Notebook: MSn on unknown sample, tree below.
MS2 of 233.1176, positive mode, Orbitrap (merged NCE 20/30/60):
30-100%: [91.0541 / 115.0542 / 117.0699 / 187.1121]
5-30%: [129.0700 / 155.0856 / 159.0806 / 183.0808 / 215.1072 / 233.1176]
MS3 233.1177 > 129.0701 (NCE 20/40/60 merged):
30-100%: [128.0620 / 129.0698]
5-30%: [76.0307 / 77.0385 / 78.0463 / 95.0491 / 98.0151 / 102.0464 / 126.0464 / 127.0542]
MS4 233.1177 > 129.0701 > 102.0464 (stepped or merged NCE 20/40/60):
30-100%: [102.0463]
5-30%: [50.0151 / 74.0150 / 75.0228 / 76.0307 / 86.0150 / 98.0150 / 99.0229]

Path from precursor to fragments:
C14H17O3+ -(C4H8O3)-> C10H9+ -(C2H3)-> C8H6+
ADDUCT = [M+H]+
FORMULA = C14H16O3
CLASS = Phenylpropanoids and polyketides / Kavalactones
SMILES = COC1=CC(=O)OC(CCc2ccccc2)C1
NAME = Dihydrokavain
MAIN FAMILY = Piperaceae
